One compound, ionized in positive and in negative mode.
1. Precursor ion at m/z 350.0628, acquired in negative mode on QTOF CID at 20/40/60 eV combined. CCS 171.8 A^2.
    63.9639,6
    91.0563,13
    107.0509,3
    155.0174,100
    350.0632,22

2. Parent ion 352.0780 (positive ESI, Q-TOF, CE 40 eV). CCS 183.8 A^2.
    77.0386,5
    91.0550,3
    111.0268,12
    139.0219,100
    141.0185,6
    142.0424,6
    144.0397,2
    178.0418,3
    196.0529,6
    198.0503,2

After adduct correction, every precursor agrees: 351.0701 from 350.0628 as [M-H]-, 351.0707 from 352.0780 as [M+H]+.
1. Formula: C17H18ClNO3S
2. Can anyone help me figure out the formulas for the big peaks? from the [M-H]- precursor, 155.0174 C7H7O2S-; 91.0563 C7H7-; 63.9639 O2S-
3. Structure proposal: Cc1c(Cl)cccc1NC(=O)CCS(=O)(=O)c1ccc(C)cc1
